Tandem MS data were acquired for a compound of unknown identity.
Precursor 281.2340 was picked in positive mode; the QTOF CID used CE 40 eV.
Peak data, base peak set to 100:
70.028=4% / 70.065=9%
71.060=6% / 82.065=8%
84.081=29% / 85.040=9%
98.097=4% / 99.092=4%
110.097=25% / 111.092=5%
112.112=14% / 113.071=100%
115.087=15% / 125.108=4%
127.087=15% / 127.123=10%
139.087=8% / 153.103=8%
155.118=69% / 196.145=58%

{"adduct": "[M+H]+", "formula": "C15H28N4O", "smiles": "CCN(CCNC(=O)N1CCN(C2CC2)CC1)C1CC1", "name": "4-cyclopropyl-N-{2-[cyclopropyl(ethyl)amino]ethyl}piperazine-1-carboxamide"}
